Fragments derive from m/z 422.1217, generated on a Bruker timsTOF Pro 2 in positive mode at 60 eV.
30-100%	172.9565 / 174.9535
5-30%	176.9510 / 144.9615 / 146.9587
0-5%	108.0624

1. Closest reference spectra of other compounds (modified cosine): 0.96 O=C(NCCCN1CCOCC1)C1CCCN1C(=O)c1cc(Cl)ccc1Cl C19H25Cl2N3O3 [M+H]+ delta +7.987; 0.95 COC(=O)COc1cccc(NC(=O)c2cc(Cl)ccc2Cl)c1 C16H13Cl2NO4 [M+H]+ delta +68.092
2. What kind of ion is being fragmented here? [M+H]+
3. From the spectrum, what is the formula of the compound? C18H23Cl2F2N3O2
4. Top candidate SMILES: C(=O)(c1cc(Cl)ccc1Cl)N1CCCC1C(=O)NCCN(CC)CC(F)F
